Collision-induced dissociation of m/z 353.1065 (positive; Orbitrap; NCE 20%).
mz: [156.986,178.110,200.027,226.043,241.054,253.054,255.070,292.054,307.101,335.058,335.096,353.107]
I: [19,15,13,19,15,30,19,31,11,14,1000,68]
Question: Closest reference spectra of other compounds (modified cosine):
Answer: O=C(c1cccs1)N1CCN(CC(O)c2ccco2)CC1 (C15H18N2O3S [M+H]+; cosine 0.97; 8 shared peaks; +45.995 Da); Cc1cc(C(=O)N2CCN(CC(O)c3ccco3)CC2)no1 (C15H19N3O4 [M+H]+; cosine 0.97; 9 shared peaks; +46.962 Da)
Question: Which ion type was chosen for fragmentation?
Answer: [M+H]+
Question: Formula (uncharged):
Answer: C17H18ClFN2O3
Question: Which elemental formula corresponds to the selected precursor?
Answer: C17H19ClFN2O3+
Question: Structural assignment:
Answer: O=C(c1c(F)cccc1Cl)N1CCN(CC(O)c2ccco2)CC1
